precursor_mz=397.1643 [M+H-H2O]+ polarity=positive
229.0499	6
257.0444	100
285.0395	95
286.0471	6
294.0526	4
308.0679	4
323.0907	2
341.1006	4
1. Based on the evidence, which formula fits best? C23H26O7
2. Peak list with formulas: 341.1006 C19H17O6+, 308.0679 C18H12O5+, 294.0526 C17H10O5+, 286.0471 C15H10O6+, 285.0395 C15H9O6+, 257.0444 C14H9O5+, 229.0499 C13H9O4+
3. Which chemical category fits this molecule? Organoheterocyclic compounds / Benzopyrans
4. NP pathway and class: Shikimates and Phenylpropanoids > Xanthones
5. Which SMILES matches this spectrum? CC(C)=CCc1c(O)cc2oc3cc(O)c(O)c(CCC(C)(C)O)c3c(=O)c2c1O
6. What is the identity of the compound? Garcinone C
7. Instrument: Orbitrap ID-X
8. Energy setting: 60% (normalized)
